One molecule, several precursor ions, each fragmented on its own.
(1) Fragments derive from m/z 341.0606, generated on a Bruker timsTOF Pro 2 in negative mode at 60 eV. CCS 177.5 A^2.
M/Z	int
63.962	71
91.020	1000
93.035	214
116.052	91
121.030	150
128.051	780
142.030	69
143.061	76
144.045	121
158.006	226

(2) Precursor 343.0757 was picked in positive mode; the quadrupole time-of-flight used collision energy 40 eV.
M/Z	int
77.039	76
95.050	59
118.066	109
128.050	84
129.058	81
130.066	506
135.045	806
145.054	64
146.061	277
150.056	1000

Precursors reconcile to 342.0679 from 341.0606 as [M-H]-; 342.0684 from 343.0757 as [M+H]+.
formula	C17H14N2O4S
fragments	from the [M+H]+ precursor, 150.056 C8H8NO2+; 135.045 C8H7O2+; 130.066 C9H8N+; 128.050 C9H6N+; 118.066 C8H8N+
name	N-[(1,3-dioxaindan-4-yl)methyl]quinoline-3-sulfonamide
smiles	O=S(=O)(NCc1cccc2c1OCO2)c1cnc2ccccc2c1
